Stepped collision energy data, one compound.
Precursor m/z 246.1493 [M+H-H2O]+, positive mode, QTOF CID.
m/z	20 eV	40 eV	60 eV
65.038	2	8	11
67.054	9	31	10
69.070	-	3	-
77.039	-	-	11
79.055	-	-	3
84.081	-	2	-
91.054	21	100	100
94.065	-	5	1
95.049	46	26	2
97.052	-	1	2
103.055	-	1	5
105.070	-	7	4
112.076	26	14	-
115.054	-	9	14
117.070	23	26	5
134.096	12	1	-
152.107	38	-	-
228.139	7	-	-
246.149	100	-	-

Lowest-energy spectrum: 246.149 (C15H20NO2+) on top. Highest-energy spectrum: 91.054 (C7H7+) on top.
Q: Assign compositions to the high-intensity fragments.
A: 152.107 C9H14NO+, 134.096 C9H12N+, 117.070 C9H9+, 115.054 C9H7+, 112.076 C6H10NO+, 95.049 C6H7O+, 91.054 C7H7+, 77.039 C6H5+
Q: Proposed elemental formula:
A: C15H21NO3
Q: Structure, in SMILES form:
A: CC1(O)CC(C(=O)NC(CO)Cc2ccccc2)C1
